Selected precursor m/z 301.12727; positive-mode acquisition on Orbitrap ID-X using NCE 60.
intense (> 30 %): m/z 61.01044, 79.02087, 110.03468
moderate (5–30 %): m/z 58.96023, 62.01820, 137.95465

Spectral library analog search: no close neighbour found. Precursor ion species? [M+Na]+. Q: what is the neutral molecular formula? C13H18N4O3. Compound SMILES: CN(CC1CCOC1)C(=O)Nc1cccc(C(N)=O)n1. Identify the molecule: 6-({methyl[(oxolan-3-yl)methyl]carbamoyl}amino)pyridine-2-carboxamide.
